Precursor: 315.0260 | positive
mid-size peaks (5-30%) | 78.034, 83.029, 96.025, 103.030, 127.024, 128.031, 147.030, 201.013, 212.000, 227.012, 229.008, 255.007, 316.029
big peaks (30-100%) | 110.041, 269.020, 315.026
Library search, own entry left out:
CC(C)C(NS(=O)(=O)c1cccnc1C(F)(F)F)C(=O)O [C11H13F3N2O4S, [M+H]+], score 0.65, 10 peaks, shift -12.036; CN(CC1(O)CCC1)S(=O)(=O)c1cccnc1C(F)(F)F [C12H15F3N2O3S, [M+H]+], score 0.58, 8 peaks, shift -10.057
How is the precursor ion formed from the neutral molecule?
[M+H]+
Neutral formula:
C9H9F3N2O5S
Losses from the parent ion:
CH2O2 (formic acid (or H2O + CO)) to 269.020
Structure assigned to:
(2S)-2-hydroxy-3-[2-(trifluoromethyl)pyridine-3-sulfonamido]propanoic acid
Compound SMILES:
O=C(O)C(O)CNS(=O)(=O)c1cccnc1C(F)(F)F
Instrument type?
Bruker timsTOF Pro 2
CE:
stepped 20/40/60 eV
CCS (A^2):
153.8
